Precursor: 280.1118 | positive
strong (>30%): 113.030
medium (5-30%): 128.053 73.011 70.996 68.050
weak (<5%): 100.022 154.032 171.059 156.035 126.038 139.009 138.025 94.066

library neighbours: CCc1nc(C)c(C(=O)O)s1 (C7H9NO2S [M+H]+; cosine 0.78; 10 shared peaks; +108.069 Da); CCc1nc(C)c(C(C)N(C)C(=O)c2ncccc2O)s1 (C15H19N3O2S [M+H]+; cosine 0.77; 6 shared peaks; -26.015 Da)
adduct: [M+H]+
neutral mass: 279.1041
formula: C13H17N3O2S
fragments: 171.059 C7H11N2OS+; 156.035 C6H8N2OS+; 154.032 C7H8NOS+; 128.053 C6H10NS+; 126.038 C6H8NS+; 113.030 C5H7NS+; 100.022 C4H6NS+; 68.050 C4H6N+
smiles: CCc1nc(C)c(C(=O)NCc2c(C)noc2C)s1
instrument: Bruker timsTOF Pro 2
collision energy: 60 eV
ccs: 172.4
